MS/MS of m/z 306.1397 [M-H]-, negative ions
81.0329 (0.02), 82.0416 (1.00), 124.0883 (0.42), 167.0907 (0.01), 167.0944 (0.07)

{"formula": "C14H21N5OS", "rdbe": "7", "smiles": "CCCn1nccc1NC(=O)NCC(C)c1ncc(C)s1", "instrument": "Bruker timsTOF Pro 2", "collision_energy": "20/40/60 eV combined", "ccs": "178.8"}
